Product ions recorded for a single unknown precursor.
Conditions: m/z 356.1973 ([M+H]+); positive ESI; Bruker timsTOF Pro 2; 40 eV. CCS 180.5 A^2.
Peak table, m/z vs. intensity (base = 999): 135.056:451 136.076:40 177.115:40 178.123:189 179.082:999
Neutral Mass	355.1896
Precursor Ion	C20H26N3O3+
Fragments	179.082 C9H11N2O2+; 178.123 C11H16NO+; 177.115 C11H15NO+; 136.076 C8H10NO+; 135.056 C7H7N2O+
Formula	C20H25N3O3
Rdbe	10
Groups	amide, methoxy, benzene ring, pyrazole
Smiles	COc1ccc2c(c1)CCCCN2C(=O)c1n[nH]c2c1CC(C)OC2C
